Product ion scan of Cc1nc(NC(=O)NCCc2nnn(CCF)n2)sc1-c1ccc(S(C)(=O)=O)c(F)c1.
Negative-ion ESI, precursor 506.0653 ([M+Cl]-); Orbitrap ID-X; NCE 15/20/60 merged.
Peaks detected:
470.087	100
442.081	15
422.074	3
381.047	4
367.045	3
285.016	11
258.005	6
243.990	6
233.019	4
218.995	6
216.979	6
78.985	2
